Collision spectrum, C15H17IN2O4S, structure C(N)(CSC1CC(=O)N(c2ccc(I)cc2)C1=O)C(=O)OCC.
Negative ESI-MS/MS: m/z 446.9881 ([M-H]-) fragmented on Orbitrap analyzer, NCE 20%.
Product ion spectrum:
- abundant (> 30 %): 58.995 [C2H3S-] 156.011 [C6H6NO2S-] 168.065 194.044 217.946 [C6H5IN-] 366.956 412.998
- less abundant (5–30 %): 61.988 94.029 96.008 [C4H2NO2-] 113.006 [C5H5OS-] 122.024 126.904 [I-] 140.034 148.003 202.053 [C8H12NO3S-] 228.032 [C9H10NO4S-] 303.928 331.923 357.939
